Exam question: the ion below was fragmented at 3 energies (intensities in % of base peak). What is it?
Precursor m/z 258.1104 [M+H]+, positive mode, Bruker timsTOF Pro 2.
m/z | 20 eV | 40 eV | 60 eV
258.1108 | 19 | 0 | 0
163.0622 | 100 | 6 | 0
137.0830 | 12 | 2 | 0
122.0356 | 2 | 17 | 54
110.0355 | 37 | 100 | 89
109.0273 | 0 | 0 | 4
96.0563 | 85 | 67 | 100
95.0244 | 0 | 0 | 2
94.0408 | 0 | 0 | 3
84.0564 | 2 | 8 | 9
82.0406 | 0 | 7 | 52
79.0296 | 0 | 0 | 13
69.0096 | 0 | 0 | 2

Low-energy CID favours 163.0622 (C7H7N4O+), whereas high-energy CID favours 96.0563 (C4H6N3+).
{"formula": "C11H11N7O", "smiles": "N#CCCn1ccc(NC(=O)Nc2cccnn2)n1"}
